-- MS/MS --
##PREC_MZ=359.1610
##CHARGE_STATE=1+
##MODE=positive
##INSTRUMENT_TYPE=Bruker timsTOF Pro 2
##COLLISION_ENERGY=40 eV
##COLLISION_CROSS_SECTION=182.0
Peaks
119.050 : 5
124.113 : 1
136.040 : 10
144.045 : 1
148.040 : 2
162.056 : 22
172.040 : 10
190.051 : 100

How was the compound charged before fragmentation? [M+H]+. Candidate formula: C19H22N2O5. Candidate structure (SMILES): CC1Oc2c(cccc2C(=O)N2C(C(=O)O)CC3CCCCC32)NC1=O. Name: 1-(2-methyl-3-oxo-3,4-dihydro-2H-1,4-benzoxazine-8-carbonyl)-octahydro-1H-indole-2-carboxylic acid.
